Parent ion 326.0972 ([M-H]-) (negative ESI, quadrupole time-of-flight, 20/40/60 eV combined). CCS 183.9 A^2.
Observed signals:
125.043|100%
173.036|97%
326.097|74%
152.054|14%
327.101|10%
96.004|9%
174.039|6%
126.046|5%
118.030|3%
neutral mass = 327.1041
precursor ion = C17H16N3O2S-
fragments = 173.036 C9H5N2O2-; 152.054 C8H10NS-; 96.004 C5H4S-
formula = C17H17N3O2S
rdbe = 11
groups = amide; lactam; benzene ring; thiazole
smiles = O=C1NCc2ccc(NC(=O)c3scnc3C3CCCC3)cc21
